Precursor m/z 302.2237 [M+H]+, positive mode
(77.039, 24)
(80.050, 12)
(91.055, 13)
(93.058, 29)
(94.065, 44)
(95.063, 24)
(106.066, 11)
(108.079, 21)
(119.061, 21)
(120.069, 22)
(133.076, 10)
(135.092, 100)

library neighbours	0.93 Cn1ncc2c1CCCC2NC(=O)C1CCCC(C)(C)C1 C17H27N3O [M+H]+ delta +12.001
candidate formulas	C16H32NO2P (-2.1 ppm), C17H32ClNO (-2.7 ppm), C18H27N3O (+3.4 ppm); 8 CHNOPSFCl formulas within 10 ppm
formula	C18H27N3O
fragments	135.092 C8H11N2+, 94.065 C6H8N+, 93.058 C6H7N+
groups	amide; pyrazole
smiles	CC(C)=CC1C(C(=O)NC2CCCc3c2cnn3C)C1(C)C
instrument	Bruker timsTOF Pro 2
collision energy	60 eV
ccs	187.6
